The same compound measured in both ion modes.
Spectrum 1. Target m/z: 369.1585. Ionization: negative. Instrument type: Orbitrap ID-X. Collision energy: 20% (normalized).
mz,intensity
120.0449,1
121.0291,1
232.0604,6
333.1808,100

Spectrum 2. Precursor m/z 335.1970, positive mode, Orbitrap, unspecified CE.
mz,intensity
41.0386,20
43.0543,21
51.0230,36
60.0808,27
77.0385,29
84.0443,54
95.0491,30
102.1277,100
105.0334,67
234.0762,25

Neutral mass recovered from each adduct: 334.1891 from 369.1585 as [M+Cl]-; 334.1897 from 335.1970 as [M+H]+.
1. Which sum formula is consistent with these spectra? C18H26N2O4
2. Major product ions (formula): from the [M+Cl]- precursor, 333.1808 C18H25N2O4-, 232.0604 C12H10NO4-
3. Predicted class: Carboxylic acids and derivatives / Amino acids, peptides, and analogues
4. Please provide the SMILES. CCCN(CCC)C(=O)C(CCC(=O)O)NC(=O)c1ccccc1
5. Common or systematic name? proglumide
